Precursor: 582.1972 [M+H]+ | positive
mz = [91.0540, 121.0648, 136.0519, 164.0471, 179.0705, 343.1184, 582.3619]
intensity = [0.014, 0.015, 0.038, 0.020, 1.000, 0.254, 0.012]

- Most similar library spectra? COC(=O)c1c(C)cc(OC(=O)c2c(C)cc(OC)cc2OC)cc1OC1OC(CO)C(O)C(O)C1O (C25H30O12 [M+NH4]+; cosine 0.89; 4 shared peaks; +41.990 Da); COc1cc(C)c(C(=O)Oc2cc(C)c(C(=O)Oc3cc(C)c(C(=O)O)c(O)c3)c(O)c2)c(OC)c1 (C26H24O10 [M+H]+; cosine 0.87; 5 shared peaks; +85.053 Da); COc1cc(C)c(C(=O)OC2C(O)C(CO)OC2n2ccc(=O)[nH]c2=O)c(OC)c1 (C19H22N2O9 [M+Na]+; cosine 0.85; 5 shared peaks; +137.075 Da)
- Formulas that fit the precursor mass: C21H33FN5O11P (+0.2 ppm), C30H31NO11 (+0.4 ppm), C31H27N5O7 (-1.9 ppm), C20H37FNO15P (+2.5 ppm); 307 CHNOPSFCl formulas within 5 ppm
- Composition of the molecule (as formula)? C30H31NO11
- Main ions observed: 343.1184 C19H19O6+; 179.0705 C10H11O3+; 136.0519 C8H8O2+
- Which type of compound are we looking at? Phenylpropanoids and polyketides > Depsides and depsidones
- Name: Amidepsine E
- Propose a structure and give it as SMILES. COc1cc(C)c(C(=O)Oc2cc(C)c(C(=O)Oc3cc(C)c(C(=O)NC(C)C(=O)O)c(O)c3)c(OC)c2)c(OC)c1
- Instrument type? Orbitrap ID-X
- Energy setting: stepped or merged NCE 15/20/30/60
